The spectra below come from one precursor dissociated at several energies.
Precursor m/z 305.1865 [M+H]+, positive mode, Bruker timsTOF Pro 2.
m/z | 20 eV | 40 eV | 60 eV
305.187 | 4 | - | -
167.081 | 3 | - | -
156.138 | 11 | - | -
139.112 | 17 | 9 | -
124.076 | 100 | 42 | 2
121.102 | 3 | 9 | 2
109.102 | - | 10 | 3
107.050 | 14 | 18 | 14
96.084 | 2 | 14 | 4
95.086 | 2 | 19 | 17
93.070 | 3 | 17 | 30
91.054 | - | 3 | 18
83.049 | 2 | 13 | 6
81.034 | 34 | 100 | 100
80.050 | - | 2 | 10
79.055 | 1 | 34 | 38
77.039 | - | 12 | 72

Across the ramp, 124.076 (C7H10NO+) is the base peak at the low end and 81.034 (C5H5O+) at the high end.
Formula: C17H24N2O3
Smiles: O=C(NC1CC1c1ccco1)NC1CCOCC12CCCC2
